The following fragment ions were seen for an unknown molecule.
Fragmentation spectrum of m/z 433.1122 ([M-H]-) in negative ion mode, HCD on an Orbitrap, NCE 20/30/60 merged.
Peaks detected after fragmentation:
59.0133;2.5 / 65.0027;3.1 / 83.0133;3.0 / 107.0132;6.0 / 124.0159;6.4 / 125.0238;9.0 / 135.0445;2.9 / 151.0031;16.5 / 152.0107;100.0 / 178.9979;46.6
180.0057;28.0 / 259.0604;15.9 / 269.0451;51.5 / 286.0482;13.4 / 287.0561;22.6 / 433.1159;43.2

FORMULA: C21H22O10
NAME: Isoengeletin
SMILES: CC1OC(OC2C(=O)c3c(O)cc(O)cc3OC2c2ccc(O)cc2)C(O)C(O)C1O
REPORTED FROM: Vitis vinifera, Smilax glabra, Smilax china, Engelhardia roxburghiana and 1 more
